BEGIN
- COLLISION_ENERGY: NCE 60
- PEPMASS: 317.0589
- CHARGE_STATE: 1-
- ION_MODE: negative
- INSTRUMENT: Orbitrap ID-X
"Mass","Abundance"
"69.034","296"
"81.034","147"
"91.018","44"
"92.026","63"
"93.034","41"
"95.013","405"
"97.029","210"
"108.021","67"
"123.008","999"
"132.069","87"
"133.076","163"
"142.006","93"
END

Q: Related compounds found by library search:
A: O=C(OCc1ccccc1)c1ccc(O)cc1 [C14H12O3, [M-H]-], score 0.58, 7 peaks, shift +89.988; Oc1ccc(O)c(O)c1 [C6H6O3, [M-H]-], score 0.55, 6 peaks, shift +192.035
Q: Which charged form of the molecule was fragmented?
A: [M-H]-
Q: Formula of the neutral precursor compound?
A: C15H14N2O4S
Q: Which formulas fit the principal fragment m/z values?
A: 133.076 C8H9N2-; 132.069 C8H8N2-; 108.021 C6H4O2-; 92.026 C6H4O-; 81.034 C5H5O-
Q: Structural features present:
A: sulfonamide, benzene ring, pyridine
Q: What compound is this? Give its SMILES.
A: O=S(=O)(Nc1cnc2c(c1)CCC2)c1cccc2c1OCO2
